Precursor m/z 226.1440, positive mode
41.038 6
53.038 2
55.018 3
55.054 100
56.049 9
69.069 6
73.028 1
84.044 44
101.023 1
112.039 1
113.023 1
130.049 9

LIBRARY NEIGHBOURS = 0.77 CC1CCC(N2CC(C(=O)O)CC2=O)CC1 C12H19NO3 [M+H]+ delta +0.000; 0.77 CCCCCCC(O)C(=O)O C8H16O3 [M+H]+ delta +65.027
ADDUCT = [M+H]+
NEUTRAL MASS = 225.1365
CANDIDATE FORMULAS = C12H19NO3 (+1.0 ppm), C10H21F2NS (+2.0 ppm), C9H20FNO4 (-4.1 ppm), C7H20ClN5O (+4.8 ppm)
FORMULA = C12H19NO3
GROUPS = carboxylic acid, lactam
SMILES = O=C(O)C1CC(=O)N(C2CCCCCC2)C1
INSTRUMENT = Orbitrap ID-X
COLLISION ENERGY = 60% (normalized)
